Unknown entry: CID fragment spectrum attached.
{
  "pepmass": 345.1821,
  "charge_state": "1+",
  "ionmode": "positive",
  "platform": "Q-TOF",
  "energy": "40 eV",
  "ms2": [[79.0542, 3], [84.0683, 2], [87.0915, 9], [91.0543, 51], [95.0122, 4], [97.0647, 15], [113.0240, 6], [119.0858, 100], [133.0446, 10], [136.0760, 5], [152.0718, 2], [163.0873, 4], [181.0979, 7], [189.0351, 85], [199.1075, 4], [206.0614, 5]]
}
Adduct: [M+H]+
Neutral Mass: 344.1736
Precursor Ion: C19H25N2O4+
Fragments: 199.1075 C9H15N2O3+; 181.0979 C9H13N2O2+; 163.0873 C9H11N2O+; 136.0760 C8H10NO+; 119.0858 C9H11+; 113.0240 C5H5O3+; 97.0647 C6H9O+; 87.0915 C4H11N2+
Formula: C19H24N2O4
Rdbe: 9
Groups: carboxylic acid; amide; benzene ring; piperazine
Smiles: CC(C)(C(=O)N1CCN(C(=O)C2(C(=O)O)CC2)CC1)c1ccccc1
